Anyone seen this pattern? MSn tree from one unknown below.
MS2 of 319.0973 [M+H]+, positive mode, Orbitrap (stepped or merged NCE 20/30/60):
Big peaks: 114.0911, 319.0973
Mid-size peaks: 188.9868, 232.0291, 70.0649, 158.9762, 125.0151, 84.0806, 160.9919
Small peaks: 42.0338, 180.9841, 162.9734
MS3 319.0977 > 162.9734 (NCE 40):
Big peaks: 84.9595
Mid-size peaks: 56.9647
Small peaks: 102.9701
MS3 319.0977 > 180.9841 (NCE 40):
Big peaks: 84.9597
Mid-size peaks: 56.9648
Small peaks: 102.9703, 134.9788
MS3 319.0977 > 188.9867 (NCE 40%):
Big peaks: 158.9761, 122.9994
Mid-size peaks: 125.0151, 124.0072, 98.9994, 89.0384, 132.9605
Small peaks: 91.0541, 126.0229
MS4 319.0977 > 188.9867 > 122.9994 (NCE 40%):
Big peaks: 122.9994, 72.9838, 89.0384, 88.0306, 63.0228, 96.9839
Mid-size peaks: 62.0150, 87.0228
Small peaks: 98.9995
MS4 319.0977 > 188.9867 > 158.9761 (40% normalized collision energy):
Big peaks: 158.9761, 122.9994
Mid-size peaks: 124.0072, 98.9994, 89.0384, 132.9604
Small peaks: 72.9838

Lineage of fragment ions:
C14H21Cl2N2O2+ -(C6H14N2O)-> C8H7Cl2O+ -(CH3ClO)-> C7H4Cl+
C14H21Cl2N2O2+ -(C6H14N2O)-> C8H7Cl2O+ -(CH2O)-> C7H5Cl2+
formula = C14H20Cl2N2O2
smiles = COc1c(Cl)cc(Cl)cc1CNCCN1CCOCC1
